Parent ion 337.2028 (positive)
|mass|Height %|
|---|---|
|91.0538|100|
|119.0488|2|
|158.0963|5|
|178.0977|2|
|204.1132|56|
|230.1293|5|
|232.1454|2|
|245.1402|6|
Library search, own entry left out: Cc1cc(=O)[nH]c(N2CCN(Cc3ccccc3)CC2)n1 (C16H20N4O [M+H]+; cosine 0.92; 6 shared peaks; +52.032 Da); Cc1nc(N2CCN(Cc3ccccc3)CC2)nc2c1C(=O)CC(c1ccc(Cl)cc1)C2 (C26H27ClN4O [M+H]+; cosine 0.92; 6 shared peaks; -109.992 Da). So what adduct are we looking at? [M+H]+. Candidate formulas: C17H33FOS2 (-0.5 ppm), C20H24N4O (+1.5 ppm), C20H32S2 (+2.9 ppm), C12H28N6O3S (+3.5 ppm); 13 CHNOPSFCl formulas within 5 ppm. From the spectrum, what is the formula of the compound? C20H24N4O. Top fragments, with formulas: 245.1402 C13H17N4O+, 230.1293 C13H16N3O+, 204.1132 C11H14N3O+, 158.0963 C11H12N+, 91.0538 C7H7+. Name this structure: 2-(4-benzylpiperazin-1-yl)-7-methyl-7,8-dihydroquinazolin-5(6H)-one. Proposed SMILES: CC1CC(=O)c2cnc(N3CCN(Cc4ccccc4)CC3)nc2C1. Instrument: Orbitrap ID-X. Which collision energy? 45% (normalized).
